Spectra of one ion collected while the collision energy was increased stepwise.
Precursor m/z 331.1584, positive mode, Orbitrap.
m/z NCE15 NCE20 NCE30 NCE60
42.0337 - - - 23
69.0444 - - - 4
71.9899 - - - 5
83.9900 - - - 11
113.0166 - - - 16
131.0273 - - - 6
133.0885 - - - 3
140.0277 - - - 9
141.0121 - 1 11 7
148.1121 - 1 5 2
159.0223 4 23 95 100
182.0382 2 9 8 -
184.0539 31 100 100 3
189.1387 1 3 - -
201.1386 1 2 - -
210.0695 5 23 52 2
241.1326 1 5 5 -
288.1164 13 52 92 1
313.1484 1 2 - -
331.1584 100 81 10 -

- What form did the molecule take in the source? [M+H]+
- Exercise: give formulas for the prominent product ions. 288.1164 C15H18N3OS+; 210.0695 C9H12N3OS+; 184.0539 C7H10N3OS+; 141.0121 C5H5N2OS+; 113.0166 C4H5N2S+; 83.9900 C3H2NS+; 42.0337 C2H4N+
- Proposed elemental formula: C17H22N4OS
- Structure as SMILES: CNc1nc(C(=O)N2CCN(c3cccc(C)c3C)CC2)cs1
